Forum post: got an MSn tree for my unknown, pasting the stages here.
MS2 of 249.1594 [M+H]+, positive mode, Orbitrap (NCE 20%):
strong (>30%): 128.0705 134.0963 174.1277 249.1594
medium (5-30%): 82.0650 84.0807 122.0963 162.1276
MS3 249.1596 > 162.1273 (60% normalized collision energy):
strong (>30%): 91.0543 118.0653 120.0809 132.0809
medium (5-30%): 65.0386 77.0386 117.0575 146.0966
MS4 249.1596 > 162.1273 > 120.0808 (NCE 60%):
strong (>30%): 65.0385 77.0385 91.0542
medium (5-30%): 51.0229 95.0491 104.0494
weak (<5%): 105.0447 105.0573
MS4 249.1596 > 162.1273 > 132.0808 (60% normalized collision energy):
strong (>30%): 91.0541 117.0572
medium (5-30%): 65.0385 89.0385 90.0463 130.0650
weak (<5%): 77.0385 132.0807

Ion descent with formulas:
C14H21N2O2+ -(C3H5NO2)-> C11H16N+ -(C3H6)-> C8H10N+
C14H21N2O2+ -(C3H5NO2)-> C11H16N+ -(C2H6)-> C9H10N+
Question: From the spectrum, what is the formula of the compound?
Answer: C14H20N2O2
Question: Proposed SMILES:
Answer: CCC1CN(C)c2ccccc2CN1CC(=O)O
